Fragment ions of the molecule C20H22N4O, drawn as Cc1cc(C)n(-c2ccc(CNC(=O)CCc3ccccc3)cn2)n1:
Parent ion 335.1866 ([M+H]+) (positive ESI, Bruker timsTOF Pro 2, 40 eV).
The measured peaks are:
intense, 30-100%: 186.1032 [C11H12N3+]
moderate, 5-30%: 143.0729 [C10H9N+]; 145.0767 [C9H9N2+]; 159.0925; 169.0760 [C11H9N2+]; 201.1140 [C11H13N4+]
faint, 0-5%: 118.0657 [C8H8N+]; 174.1032 [C10H12N3+]
